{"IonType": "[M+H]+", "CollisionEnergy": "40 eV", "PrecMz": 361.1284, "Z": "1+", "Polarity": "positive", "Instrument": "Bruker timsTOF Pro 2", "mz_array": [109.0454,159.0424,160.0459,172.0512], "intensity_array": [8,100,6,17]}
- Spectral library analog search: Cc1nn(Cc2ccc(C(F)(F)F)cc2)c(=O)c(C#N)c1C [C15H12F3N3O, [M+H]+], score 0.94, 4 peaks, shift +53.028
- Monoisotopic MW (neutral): 360.1198
- Which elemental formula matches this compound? C18H15F3N4O
- Functional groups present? amide, benzene ring, trifluoromethyl
- Propose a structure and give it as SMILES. CN(Cc1ccc(C(F)(F)F)cc1)C(=O)c1cnn(-c2ccccc2)n1
- What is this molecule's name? N-methyl-2-phenyl-N-{[4-(trifluoromethyl)phenyl]methyl}-2H-1,2,3-triazole-4-carboxamide
